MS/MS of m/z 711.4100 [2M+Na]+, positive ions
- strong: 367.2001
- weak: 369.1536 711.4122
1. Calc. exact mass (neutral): 344.2100
2. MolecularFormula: C20H28N2O3
3. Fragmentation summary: 367.2001 C20H28N2NaO3+
4. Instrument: Bruker timsTOF Pro 2
5. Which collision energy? 20 eV
6. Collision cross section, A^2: 269.5
